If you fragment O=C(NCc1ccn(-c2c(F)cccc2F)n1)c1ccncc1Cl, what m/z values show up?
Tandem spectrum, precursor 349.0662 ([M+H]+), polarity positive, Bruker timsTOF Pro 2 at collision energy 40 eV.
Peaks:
# intense, above 30% of base peak
193.0578 [C10H7F2N2+]
# moderate, 5-30%
91.0545, 114.0109 [C5H5ClN+], 140.0309, 153.0395, 166.0466, 173.0513 [C10H6FN2+], 208.0684 [C10H8F2N3+]
# faint, below 5%
164.0316 [C9H4F2N+], 181.0581, 192.0324
